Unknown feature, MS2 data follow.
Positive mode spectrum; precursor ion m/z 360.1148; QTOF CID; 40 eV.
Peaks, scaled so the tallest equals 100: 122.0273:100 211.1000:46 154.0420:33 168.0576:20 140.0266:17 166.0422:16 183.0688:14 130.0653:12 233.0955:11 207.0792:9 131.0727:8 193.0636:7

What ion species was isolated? [M+H]+. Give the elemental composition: C15H22ClN3O3S. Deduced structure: c1ccc(Cl)c(N2CCCN(C(=O)C(C)NS(C)(=O)=O)CC2)c1.
